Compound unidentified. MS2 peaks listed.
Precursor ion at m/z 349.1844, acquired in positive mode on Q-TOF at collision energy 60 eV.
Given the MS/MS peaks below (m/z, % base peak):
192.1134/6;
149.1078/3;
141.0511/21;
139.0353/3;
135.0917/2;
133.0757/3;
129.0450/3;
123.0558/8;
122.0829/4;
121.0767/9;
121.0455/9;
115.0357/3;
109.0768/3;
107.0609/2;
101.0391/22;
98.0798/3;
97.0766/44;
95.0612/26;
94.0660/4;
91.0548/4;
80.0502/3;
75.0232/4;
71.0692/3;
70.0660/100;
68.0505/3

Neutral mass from [M+H]+: 349.1844 - 1.0073 = 348.1771 Da.
Against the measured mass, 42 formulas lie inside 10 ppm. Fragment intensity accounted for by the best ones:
C13H20N10O2 +0.2 ppm, 93%
C15H23F3N4O2 -0.5 ppm, 87%
C18H22F2N4O +2.7 ppm, 96%
C10H21FN10O3 -3.1 ppm, 87%
C11H19F3N10 +7.2 ppm, 92%
Of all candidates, C18H22F2N4O explains the product ions best (+2.7 ppm, RDBE 9).
Sub-formulas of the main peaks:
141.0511 C8H7F2+, loss of C10H16N4O
123.0558 C6H7N2O+, loss of C12H16F2N2
101.0391 C8H5+, loss of C10H18F2N4O
97.0766 C5H9N2+, loss of C13H14F2N2O
70.0660 C4H8N+, loss of C14H15F2N3O; pyrrolinium (proline/pyrrolidine immonium)
Give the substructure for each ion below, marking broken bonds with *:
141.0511 *C(C)c1cccc(F)c1F
123.0558 *CC1CCCN1C(=O)N*
97.0766 *Cc1ccnn1C
70.0660 *C1CCCN1*
Assigned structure CC(NC(=O)N1CCCC1Cc1ccnn1C)c1cccc(F)c1F; molecular formula C18H22F2N4O.
